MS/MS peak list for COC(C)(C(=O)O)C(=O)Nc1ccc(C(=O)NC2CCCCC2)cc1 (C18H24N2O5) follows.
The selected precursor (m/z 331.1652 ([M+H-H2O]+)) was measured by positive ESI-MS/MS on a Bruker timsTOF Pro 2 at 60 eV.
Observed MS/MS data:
over 30%: 145.027, 172.038, 174.053
5 to 30%: 127.036, 173.036, 186.054, 198.054, 200.069, 211.062, 212.069, 226.085, 228.101
